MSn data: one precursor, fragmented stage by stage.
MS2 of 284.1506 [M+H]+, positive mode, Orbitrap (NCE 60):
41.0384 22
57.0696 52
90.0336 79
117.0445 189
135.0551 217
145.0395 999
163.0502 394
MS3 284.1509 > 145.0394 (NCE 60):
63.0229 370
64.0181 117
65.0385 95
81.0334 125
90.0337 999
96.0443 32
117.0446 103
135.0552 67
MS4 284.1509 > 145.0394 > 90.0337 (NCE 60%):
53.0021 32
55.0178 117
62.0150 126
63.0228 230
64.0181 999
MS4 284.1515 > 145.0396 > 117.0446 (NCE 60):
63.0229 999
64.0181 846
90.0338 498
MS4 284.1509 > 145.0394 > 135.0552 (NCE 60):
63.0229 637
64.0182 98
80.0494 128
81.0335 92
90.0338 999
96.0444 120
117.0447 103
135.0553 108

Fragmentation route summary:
C15H18N5O+ -(C7H13N3)-> C8H5N2O+ -(C2HNO)-> C6H4N+
C15H18N5O+ -(C7H13N3)-> C8H5N2O+ -(CO)-> C7H5N2+
FORMULA: C15H17N5O
SMILES: CC(C)Cn1cc(NC(=O)c2ncn3ccccc23)cn1
